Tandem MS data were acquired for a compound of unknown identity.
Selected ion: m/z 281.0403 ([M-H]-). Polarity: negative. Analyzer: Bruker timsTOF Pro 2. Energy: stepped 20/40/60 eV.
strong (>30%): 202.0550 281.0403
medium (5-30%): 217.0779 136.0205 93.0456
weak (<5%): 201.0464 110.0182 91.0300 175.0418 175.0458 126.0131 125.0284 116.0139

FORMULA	C12H11FN2O3S
SMILES	COc1cc(S(=O)(=O)Nc2ccccn2)ccc1F
